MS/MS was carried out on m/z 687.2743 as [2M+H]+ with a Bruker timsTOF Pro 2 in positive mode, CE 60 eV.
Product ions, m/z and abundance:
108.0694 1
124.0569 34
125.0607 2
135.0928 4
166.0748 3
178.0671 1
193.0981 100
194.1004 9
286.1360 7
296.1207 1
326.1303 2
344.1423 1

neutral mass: 343.1332
formula: C18H18FN3O3
precursor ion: C36H37F2N6O6+
rdbe: 11
groups: amide, lactam, alcohol, aniline nitrogen, benzene ring, aryl fluoride
smiles: N(C(=O)CO)c1cccc(NC2CCN(c3ccccc3F)C2=O)c1
name: N-(3-{[1-(2-fluorophenyl)-2-oxopyrrolidin-3-yl]amino}phenyl)-2-hydroxyacetamide
